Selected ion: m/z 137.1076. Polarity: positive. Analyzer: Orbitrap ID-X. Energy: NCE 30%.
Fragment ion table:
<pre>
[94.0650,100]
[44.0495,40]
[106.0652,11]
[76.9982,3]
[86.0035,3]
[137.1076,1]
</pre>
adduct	[M+H]+
formula	C8H12N2
smiles	CNCCc1ccccn1
name	betahistine
reported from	Caenorhabditis elegans
